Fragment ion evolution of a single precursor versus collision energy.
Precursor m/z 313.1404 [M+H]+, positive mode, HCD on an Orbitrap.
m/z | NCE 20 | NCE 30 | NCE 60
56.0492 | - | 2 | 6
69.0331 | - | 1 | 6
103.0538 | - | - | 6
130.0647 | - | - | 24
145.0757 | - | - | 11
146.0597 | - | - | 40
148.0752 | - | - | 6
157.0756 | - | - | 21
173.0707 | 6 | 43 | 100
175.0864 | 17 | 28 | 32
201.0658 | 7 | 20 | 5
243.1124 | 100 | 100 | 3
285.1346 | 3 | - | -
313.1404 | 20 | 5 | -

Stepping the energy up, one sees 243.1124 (C14H15N2O2+) lose its lead to 173.0707 (C10H9N2O+).
{"fragments": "243.1124 C14H15N2O2+; 201.0658 C11H9N2O2+; 175.0864 C10H11N2O+; 173.0707 C10H9N2O+; 157.0756 C10H9N2+; 146.0597 C9H8NO+; 145.0757 C9H9N2+; 130.0647 C9H8N+", "formula": "C15H16N6O2", "smiles": "Cc1cc(=O)[nH]c2cc(NC(=O)CCCn3cnnn3)ccc12"}
